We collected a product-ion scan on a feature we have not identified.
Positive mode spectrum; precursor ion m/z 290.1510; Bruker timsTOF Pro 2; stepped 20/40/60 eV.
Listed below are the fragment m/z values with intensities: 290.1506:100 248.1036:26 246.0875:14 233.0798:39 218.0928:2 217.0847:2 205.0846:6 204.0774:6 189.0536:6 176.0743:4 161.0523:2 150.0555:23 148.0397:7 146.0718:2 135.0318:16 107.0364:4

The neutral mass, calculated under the [M+H]+ assumption, is 290.1510 - 1.0073 = 289.1437 Da.
Mass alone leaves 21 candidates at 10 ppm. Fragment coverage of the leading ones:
C15H19N3O3 +3.7 ppm, 96%
C10H20ClN7O +6.7 ppm, 79%
C9H20N7O2P +7.3 ppm, 74%
Final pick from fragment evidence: C15H19N3O3, at +3.7 ppm, RDBE 8.
Can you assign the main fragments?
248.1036 C12H14N3O3+, loss of propene (C3H6)
246.0875 C12H12N3O3+, loss of C3H8
233.0798 C11H11N3O3+, loss of C4H9
204.0774 C10H10N3O2+, loss of C5H10O
Which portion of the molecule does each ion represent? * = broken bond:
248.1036 *Oc1ccc(-c2nnc3n2CCOC3)cc1OC
246.0875 *Oc1ccc(-c2nnc3n2CCOC3)cc1OC
233.0798 *Oc1ccc(-c2nnc3n2CCOC3)cc1O*
Verdict: 3-(3-methoxy-4-propoxyphenyl)-5H,6H,8H-[1,2,4]triazolo[3,4-c][1,4]oxazine, formula C15H19N3O3, SMILES CCCOc1ccc(-c2nnc3n2CCOC3)cc1OC.
